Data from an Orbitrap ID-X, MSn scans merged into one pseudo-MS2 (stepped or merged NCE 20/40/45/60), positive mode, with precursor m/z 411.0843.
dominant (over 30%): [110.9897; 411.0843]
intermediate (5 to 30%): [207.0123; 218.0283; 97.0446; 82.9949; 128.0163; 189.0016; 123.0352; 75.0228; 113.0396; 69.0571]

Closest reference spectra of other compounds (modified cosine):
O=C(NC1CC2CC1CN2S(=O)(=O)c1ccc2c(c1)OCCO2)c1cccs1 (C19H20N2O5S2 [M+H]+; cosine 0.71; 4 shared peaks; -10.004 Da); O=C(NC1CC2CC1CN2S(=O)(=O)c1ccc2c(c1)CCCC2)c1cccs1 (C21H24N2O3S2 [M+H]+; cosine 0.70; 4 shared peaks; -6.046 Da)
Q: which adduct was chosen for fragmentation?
[M+H]+
So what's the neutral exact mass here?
410.0770
Assigned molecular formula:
C18H19FN2O4S2
What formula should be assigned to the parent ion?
C18H20FN2O4S2+
Formula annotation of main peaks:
218.0283 C8H9FNO3S+; 189.0016 C7H6FO3S+; 128.0163 C5H6NOS+; 113.0396 C6H6FO+; 110.9897 C5H3OS+; 97.0446 C6H6F+; 82.9949 C4H3S+; 75.0228 C6H3+
In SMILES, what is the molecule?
COc1ccc(F)cc1S(=O)(=O)N1CC2CC1CC2NC(=O)c1cccs1
